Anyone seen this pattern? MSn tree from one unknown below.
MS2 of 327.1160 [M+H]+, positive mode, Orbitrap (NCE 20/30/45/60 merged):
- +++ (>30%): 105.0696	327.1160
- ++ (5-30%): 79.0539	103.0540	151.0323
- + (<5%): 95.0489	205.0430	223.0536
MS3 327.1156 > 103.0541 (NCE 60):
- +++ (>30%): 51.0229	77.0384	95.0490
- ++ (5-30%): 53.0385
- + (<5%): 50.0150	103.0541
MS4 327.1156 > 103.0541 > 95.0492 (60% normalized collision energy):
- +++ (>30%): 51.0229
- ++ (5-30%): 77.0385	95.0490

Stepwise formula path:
C18H19N2O2S+ -(C10H12N2O2S)-> C8H7+
1. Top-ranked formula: C18H18N2O2S
2. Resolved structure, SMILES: O=C(O)CCn1c(SCCc2ccccc2)nc2ccccc21
